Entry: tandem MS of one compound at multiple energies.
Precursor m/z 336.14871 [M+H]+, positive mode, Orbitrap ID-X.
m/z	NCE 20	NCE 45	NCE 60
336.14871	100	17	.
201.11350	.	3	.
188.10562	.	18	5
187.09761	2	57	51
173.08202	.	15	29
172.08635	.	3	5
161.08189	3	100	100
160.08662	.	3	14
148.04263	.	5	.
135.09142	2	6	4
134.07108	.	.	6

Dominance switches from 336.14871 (C15H22N5O2S+) to 161.08189 (C8H9N4+) across the collision energy range.
{"fragments": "188.10562 C10H12N4+; 187.09761 C10H11N4+; 173.08202 C9H9N4+; 161.08189 C8H9N4+; 160.08662 C9H10N3+", "formula": "C15H21N5O2S", "smiles": "Cc1cc2ncnc(N3CC(CN(C)S(=O)(=O)C4CC4)C3)c2[nH]1"}
